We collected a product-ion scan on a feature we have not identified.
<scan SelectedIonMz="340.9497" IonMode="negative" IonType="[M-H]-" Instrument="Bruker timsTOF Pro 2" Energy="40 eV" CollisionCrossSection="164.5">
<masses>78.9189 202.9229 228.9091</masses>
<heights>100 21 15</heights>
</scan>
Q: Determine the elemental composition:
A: C13H9BrClFN2O
Q: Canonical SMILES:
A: c1(NC(=O)Cc2cc(Cl)ccc2Br)ccncc1F
